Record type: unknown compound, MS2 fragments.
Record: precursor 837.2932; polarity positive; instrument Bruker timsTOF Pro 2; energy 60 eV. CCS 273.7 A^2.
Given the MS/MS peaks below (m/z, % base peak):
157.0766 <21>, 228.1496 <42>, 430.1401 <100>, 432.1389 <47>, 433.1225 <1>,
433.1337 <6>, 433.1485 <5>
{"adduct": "[2M+Na]+", "neutral_mass": "407.1513", "precursor_ion": "C44H44Cl2N10NaO2+", "fragments": "430.1401 C22H22ClN5NaO+; 228.1496 C14H18N3+; 157.0766 C10H9N2+", "formula": "C22H22ClN5O", "rdbe": "14", "groups": "tertiary amine, benzene ring, pyrazole, aryl chloride", "smiles": "CCCN(Cc1ccn(-c2ccccc2)n1)Cc1nnc(-c2ccccc2Cl)o1"}
